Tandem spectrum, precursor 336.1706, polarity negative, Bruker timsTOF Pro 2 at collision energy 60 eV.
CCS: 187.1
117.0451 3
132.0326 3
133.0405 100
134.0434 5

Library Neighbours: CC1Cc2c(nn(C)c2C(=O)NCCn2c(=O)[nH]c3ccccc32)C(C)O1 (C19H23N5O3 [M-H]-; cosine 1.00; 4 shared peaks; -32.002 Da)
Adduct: [M-H]-
Candidate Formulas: C17H27ClF3N (-1.6 ppm), C20H23N3O2 (-3.4 ppm), C10H24FN9OS (-8.8 ppm), C15H31NO3S2 (+9.9 ppm); 28 CHNOPSFCl formulas within 10 ppm
Formula: C20H23N3O2
Precursor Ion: C20H22N3O2-
Fragments: 133.0405 C7H5N2O-
Smiles: CC(Nc1ccccc1NC(=O)C1CCCC(=O)N1)c1ccccc1
